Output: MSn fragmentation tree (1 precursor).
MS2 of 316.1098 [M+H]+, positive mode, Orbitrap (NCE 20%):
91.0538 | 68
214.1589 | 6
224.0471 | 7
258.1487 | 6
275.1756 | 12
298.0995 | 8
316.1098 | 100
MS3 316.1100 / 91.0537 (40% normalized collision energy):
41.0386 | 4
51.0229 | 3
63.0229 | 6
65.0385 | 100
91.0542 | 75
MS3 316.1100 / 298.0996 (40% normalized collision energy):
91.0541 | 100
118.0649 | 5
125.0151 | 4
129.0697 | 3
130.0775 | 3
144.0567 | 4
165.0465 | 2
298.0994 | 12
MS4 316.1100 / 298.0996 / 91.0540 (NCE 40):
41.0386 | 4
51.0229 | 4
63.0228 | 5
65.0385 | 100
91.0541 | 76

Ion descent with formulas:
C18H19ClNO2+, minus C11H12ClNO2 gives C7H7+
C18H19ClNO2+, minus H2O gives C18H17ClNO+, minus C11H10ClNO gives C7H7+
formula: C18H18ClNO2
smiles: c1ccccc1CN1CC(C(=O)O)C(c2ccc(Cl)cc2)C1
name: Trans-1-benzyl-4-(4-chlorophenyl)pyrrolidine-3-carboxylic acid
